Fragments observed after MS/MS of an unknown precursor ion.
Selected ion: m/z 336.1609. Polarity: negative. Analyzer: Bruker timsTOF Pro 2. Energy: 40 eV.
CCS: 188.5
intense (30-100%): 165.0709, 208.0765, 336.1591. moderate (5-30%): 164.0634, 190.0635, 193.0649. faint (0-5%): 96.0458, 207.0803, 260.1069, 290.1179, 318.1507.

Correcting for [M-H]-, the parent compound comes out at 336.1609 + 1.0073 = 337.1682 Da.
Got 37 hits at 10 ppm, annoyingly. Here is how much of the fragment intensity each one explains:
C21H23NO3 +1.1 ppm, 100%
C11H21F2N7O3 +2.3 ppm, 100%
C17H19N7O +9.1 ppm, 96%
Coverage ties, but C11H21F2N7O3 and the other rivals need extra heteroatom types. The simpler C21H23NO3 is right (+1.1 ppm; RDBE 11).
Interpreting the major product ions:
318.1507 C21H20NO2-, loss of water (H2O)
290.1179 C19H16NO2-, loss of C2H6O
260.1069 C18H14NO-, loss of C3H8O2
208.0765 C14H10NO-, loss of C7H12O2
193.0649 C14H9O-, loss of C7H13NO2
165.0709 C13H9-, loss of C8H13NO3
164.0634 C13H8-, loss of C8H14NO3
It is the C21H23NO3 compound drawn as O=C(NC1(CCO)CCOCC1)c1ccc2c(c1)Cc1ccccc1-2.
